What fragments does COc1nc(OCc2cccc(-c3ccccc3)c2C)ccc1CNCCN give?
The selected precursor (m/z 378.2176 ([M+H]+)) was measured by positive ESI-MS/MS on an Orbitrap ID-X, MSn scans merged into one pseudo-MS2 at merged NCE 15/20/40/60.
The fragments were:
318.1492: 7 C21H20NO2+ / 181.1014: 71 C14H13+ / 179.0859: 5 C14H11+ / 178.0780: 5 C14H10+ / 166.0779: 56 C13H10+ / 165.0701: 100 C13H9+ / 164.0623: 16 C13H8+ / 163.0544: 17 C13H7+ / 162.0466: 5 C13H6+ / 141.0700: 6 / 139.0544: 6 / 115.0543: 9
